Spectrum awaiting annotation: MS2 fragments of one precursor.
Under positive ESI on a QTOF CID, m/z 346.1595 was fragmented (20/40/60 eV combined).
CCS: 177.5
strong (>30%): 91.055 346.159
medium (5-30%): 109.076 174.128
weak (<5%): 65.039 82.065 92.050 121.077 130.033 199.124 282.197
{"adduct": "[M+H]+", "formula": "C18H23N3O2S", "smiles": "O=S(=O)(Cc1ccccc1)N1CCC(NCc2ccccn2)CC1"}
